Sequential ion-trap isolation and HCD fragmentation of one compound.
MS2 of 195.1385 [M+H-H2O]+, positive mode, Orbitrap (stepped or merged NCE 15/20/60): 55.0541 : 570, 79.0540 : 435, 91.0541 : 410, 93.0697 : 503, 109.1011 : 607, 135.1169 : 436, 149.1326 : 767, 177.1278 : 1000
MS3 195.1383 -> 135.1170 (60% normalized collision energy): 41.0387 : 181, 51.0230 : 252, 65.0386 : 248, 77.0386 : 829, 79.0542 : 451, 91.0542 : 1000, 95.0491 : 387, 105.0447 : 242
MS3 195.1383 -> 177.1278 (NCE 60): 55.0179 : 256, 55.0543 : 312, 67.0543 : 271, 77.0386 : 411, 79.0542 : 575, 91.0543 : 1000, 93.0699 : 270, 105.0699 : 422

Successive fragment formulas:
C12H19O2+ -(C2H4O2)-> C10H15+
C12H19O2+ -(H2O)-> C12H17O+
- Molecular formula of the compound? C12H20O3
- Superclass/class: Organoheterocyclic compounds > Dihydrofurans > Furanones
- Give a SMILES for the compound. CC(C)(O)CCCCCC1C=CC(=O)O1
- Which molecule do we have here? 5-(6-Methyl-6-hydroxyheptyl)furan-2(5H)-one
